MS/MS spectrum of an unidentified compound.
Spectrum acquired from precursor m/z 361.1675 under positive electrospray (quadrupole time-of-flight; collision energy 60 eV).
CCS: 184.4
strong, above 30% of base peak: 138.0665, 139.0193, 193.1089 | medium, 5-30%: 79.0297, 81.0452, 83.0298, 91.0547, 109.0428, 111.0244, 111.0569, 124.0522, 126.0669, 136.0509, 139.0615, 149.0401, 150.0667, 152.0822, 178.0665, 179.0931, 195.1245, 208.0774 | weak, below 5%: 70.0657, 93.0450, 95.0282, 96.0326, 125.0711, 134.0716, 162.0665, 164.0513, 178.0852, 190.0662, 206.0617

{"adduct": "[M+H]+", "neutral_mass": "360.1598", "precursor_ion": "C18H22FN4O3+", "diagnostic_ions": "109.0428 = fluorobenzyl", "formula": "C18H21FN4O3", "groups": "amide, methoxy, aniline nitrogen, benzene ring, piperazine, pyrimidine, aryl fluoride", "smiles": "CCOc1c(F)cccc1C(=O)N1CCN(c2cc(OC)ncn2)CC1"}
